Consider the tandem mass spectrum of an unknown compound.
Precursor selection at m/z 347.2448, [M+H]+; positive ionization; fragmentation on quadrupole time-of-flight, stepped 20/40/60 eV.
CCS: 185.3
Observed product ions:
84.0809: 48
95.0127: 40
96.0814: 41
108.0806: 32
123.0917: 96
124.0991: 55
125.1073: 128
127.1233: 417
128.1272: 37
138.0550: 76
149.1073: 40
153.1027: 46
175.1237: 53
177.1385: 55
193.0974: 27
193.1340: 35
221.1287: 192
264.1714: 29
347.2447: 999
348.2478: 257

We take [M+H]+, so the intact neutral weighs 347.2448 - 1.0073 = 346.2375 Da.
Tolerance 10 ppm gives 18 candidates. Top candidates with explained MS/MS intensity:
C12H30N10S -0.1 ppm, 73%
C19H30N4O2 +1.9 ppm, 83%
C14H31ClN8 +4.3 ppm, 65%
C12H27FN10O +6.3 ppm, 61%
C15H26N10 +9.6 ppm, 57%
C19H30N4O2 accounts for m/z 95.0127 as C5H3O2+, something the runner-up C12H30N10S cannot do.
Formula C19H30N4O2 matches the most product ion signal (+1.9 ppm, 7 rings plus double bonds).
So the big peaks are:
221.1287 C12H17N2O2+, loss of C7H14N2
138.0550 C7H8NO2+, loss of C12H23N3
127.1233 C7H15N2+, loss of C12H16N2O2
125.1073 C7H13N2+, loss of C12H18N2O2
123.0917 C7H11N2+, loss of C12H20N2O2
Which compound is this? 2-[(1R,2R)-2-{octahydropyrrolo[1,2-a]pyrazine-2-carbonyl}cyclopropanecarbonyl]-octahydropyrrolo[1,2-a]pyrazine, C19H30N4O2, SMILES C1(C(=O)N2CCN3CCCC3C2)CC1C(=O)N1CCN2CCCC2C1.
